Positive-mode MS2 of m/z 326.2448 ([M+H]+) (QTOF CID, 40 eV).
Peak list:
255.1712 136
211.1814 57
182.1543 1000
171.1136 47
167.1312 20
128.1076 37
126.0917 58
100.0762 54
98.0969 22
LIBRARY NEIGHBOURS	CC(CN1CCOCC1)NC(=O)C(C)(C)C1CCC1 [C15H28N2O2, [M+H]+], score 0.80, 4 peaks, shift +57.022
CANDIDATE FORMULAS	C14H32FN3O4 (-0.5 ppm), C17H31N3O3 (+3.0 ppm), C17H34ClF2N (+8.4 ppm), C22H31NO (-9.4 ppm); 12 CHNOPSFCl formulas within 10 ppm
FORMULA	C17H31N3O3
FRAGMENTS	255.1712 C13H23N2O3+; 182.1543 C11H20NO+; 126.0917 C7H12NO+
DIAGNOSTIC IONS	100.0762 = methylene-morpholinium
SMILES	CC(C)(C)C(=O)N1CCN(CC(=O)N2CCOCC2)C(C)(C)C1
